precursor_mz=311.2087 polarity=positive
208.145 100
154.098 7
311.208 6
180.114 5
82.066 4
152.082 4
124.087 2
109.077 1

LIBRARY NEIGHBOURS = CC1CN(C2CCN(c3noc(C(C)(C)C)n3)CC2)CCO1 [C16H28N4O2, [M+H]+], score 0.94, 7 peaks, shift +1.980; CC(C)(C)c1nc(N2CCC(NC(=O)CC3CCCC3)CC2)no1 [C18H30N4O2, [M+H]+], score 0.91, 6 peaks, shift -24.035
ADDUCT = [M+H]+
CANDIDATE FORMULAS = C13H31N2O4P (-2.3 ppm), C15H26N4O3 (+3.0 ppm), C10H27ClN8O (+5.8 ppm), C9H27N8O2P (+6.3 ppm); 14 CHNOPSFCl formulas within 10 ppm
FORMULA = C15H26N4O3
FRAGMENTS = 208.145 C11H18N3O+; 180.114 C9H14N3O+; 154.098 C7H12N3O+
NAME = ethyl N-[1-(5-tert-butyl-1,2,4-oxadiazol-3-yl)piperidin-4-yl]-N-methylcarbamate
SMILES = CCOC(=O)N(C)C1CCN(c2noc(C(C)(C)C)n2)CC1
INSTRUMENT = Bruker timsTOF Pro 2
COLLISION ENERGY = 20/40/60 eV combined
CCS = 177.7
